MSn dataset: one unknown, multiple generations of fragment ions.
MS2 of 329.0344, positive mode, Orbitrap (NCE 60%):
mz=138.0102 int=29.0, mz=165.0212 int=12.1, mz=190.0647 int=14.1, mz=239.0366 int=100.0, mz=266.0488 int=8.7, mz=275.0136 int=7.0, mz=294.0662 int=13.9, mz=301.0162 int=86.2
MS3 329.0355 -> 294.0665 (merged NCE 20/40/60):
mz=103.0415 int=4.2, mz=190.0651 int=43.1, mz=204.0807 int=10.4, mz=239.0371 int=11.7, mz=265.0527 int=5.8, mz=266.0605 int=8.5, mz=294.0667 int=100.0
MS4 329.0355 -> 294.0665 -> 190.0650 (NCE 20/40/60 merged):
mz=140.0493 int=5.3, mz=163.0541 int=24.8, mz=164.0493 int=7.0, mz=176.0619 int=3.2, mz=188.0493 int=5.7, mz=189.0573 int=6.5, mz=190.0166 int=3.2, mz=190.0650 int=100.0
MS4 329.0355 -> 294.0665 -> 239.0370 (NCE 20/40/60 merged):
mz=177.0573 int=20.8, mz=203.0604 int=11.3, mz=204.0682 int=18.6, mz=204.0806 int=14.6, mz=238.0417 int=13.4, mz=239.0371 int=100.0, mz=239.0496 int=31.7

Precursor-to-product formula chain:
C16H11Cl2N4+ -(Cl)-> C16H11ClN4+ -(C2H3ClN3)-> C14H8N+
By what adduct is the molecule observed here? [M+H]+. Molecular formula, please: C16H10Cl2N4. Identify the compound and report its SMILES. Clc1ccc2c(c1)C(c1ccccc1Cl)=NCc1nncn1-2. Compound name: 1-Desmethyl Triazolam.
